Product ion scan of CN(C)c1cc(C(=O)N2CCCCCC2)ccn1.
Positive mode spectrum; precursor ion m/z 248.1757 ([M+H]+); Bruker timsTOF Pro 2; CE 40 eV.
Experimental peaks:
m/z=79.042, h=6, assignment=C5H5N+
m/z=80.049, h=20, assignment=C5H6N+
m/z=94.066, h=13, assignment=C6H8N+
m/z=98.097, h=12, assignment=C6H12N+
m/z=107.061, h=17, assignment=C6H7N2+
m/z=108.068, h=49, assignment=C6H8N2+
m/z=121.077, h=25, assignment=C7H9N2+
m/z=122.084, h=27, assignment=C7H10N2+
m/z=123.092, h=100, assignment=C7H11N2+
m/z=135.056, h=9, assignment=C7H7N2O+
m/z=136.063, h=10, assignment=C7H8N2O+
m/z=151.087, h=64, assignment=C8H11N2O+
m/z=166.098, h=7, assignment=C8H12N3O+
m/z=232.145, h=12, assignment=C13H18N3O+
m/z=246.160, h=10
m/z=248.177, h=77, assignment=C14H22N3O+
Collision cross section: 163.7
